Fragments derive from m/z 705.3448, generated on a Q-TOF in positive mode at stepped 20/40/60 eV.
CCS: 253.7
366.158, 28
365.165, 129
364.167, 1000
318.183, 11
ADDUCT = [2M+Na]+
NEUTRAL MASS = 341.1773
FORMULA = C16H27N3O3S
